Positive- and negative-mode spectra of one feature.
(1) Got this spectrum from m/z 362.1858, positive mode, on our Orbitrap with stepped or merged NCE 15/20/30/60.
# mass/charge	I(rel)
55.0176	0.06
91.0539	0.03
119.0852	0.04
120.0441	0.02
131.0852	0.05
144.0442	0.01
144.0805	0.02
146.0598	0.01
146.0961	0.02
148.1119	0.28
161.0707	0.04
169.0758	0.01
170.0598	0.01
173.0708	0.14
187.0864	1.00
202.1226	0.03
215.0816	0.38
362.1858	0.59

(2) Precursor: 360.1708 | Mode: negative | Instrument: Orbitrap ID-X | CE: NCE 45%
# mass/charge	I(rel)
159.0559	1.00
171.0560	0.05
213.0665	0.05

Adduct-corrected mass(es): 361.1785 from 362.1858 as [M+H]+, 361.1781 from 360.1708 as [M-H]-.
Proposed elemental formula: C22H23N3O2. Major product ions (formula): from the [M-H]- precursor, 213.0665 C12H9N2O2-, 171.0560 C10H7N2O-, 159.0559 C9H7N2O-. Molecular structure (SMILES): CC1CN(C(=O)CCCc2nc3ccccc3c(=O)[nH]2)Cc2ccccc21.
